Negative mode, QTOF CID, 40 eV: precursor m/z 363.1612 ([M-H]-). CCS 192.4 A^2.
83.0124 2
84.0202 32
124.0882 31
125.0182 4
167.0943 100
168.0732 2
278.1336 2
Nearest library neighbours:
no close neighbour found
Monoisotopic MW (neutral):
364.1681
Candidate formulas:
C16H24N6O2S (+0.9 ppm), C15H26ClF5N2 (-5.5 ppm), C18H22F2N4O2 (-7.2 ppm), C10H24ClF3N8O (-7.9 ppm); 72 CHNOPSFCl formulas within 10 ppm
Anyone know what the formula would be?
C16H24N6O2S
Determine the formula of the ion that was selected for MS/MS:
C16H23N6O2S-
What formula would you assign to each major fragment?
167.0943 C7H11N4O-, 124.0882 C6H10N3-, 84.0202 C2H2N3O-
Please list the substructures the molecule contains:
urea; piperidine; thiazole
Give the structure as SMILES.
Cc1nc(CC(C)C)c(NC(=O)N2CCC(n3cn[nH]c3=O)CC2)s1
